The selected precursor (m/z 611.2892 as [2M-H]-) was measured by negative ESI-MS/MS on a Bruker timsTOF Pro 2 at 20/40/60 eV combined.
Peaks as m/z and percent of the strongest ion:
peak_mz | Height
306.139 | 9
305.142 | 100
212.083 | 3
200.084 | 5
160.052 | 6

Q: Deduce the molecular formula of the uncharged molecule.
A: C18H18N4O
Q: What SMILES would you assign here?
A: c1cccc2nc(NC3CCN(c4ccccc4)C3)[nH]c(=O)c12
